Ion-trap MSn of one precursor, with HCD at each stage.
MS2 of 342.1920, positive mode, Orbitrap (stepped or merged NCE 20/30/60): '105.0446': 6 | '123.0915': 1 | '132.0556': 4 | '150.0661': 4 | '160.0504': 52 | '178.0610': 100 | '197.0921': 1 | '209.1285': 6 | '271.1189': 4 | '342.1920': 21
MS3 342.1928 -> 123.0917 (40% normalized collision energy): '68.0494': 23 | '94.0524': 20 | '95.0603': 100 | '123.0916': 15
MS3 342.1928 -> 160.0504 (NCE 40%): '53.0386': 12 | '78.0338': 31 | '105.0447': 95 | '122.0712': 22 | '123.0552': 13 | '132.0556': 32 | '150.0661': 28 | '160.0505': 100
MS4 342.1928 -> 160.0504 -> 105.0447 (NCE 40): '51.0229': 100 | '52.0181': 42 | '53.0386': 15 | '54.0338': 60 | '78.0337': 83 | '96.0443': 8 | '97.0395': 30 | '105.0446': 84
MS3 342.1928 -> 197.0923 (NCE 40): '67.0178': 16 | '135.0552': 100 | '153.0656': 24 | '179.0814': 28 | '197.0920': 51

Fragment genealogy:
C18H24N5O2+ -(C11H13N3O2)-> C7H11N2+
C18H24N5O2+ -(C10H18N2O)-> C8H6N3O+ -(C2HNO)-> C6H5N2+
- Ion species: [M+H]+
- Best-fit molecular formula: C18H23N5O2
- Give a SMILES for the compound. Cc1ccn2ncc(C(=O)N3CCCC(C(=O)NCC4CC4)C3)c2n1
